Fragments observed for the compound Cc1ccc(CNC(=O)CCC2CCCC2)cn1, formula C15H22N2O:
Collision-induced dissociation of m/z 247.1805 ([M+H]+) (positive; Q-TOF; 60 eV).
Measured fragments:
106.066:1000 [C7H8N+],121.077:585 [C7H9N2+],107.074:560 [C7H9N+],77.040:487 [C6H5+],94.066:430 [C6H8N+],
79.055:258 [C6H7+],92.050:139 [C6H6N+],145.077:125 [C9H9N2+],93.058:115 [C6H7N+],80.051:41 [C5H6N+],
159.093:40 [C10H11N2+],123.092:29 [C7H11N2+],133.077:24 [C8H9N2+],134.061:23 [C8H8NO+]
